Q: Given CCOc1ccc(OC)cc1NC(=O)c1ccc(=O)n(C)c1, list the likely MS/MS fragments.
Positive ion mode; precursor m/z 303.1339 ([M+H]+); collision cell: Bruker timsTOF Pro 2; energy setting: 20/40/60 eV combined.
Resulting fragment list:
MAJOR, > 30 %	136.0405 [C7H6NO2+]	303.1348 [C16H19N2O4+]
MODERATE, 5–30 %	95.0137	108.0455 [C6H6NO+]	109.0530 [C6H7NO+]	259.0723 [C13H11N2O4+]	274.0959 [C14H14N2O4+]
MINOR, ≤ 5 %	80.0507 [C5H6N+]	257.0929 [C14H13N2O3+]
